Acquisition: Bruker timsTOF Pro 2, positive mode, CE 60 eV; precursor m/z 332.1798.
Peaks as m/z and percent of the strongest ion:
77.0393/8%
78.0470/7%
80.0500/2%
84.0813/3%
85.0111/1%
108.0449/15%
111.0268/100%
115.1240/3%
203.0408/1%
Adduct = [M+H]+
Formula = C18H25N3OS
Rdbe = 8
Smiles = Cc1ccc(CN2CCC(CN(C)C(=O)c3c[nH]cc3C)C2)s1
Name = N,4-dimethyl-N-({1-[(5-methylthiophen-2-yl)methyl]pyrrolidin-3-yl}methyl)-1H-pyrrole-3-carboxamide
